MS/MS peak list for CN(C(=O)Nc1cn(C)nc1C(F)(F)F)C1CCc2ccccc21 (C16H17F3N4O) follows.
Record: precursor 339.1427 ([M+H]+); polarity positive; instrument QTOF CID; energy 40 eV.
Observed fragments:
163.0622  100, 117.0702  99,
183.0680  16, 115.0546  12,
91.0543  5, 203.0741  3,
172.0320  2
